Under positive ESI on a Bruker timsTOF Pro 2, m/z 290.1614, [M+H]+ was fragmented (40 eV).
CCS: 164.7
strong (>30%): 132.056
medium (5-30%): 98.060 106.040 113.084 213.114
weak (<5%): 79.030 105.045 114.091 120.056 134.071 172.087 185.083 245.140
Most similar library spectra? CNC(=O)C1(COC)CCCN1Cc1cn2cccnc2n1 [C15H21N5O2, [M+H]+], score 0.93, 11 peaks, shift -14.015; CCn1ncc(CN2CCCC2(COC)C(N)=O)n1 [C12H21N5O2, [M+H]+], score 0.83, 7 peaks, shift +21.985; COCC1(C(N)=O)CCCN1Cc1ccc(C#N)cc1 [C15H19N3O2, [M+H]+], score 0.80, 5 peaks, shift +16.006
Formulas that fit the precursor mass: C14H19N5O2 (+0.9 ppm), C9H22F3N5S (-2.3 ppm), C11H23ClF3N3 (+3.0 ppm), C12H24N3O3P (-4.9 ppm), C13H23NO6 (+5.5 ppm); 12 CHNOPSFCl formulas within 10 ppm
Neutral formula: C14H19N5O2
Molecular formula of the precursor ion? C14H20N5O2+
Which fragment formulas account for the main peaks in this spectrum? 245.140 C13H17N4O+; 213.114 C12H13N4+; 132.056 C7H6N3+; 114.091 C6H12NO+; 98.060 C5H8NO+
Identify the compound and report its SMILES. n12cccnc1nc(CN1CCCC1(COC)C(N)=O)c2
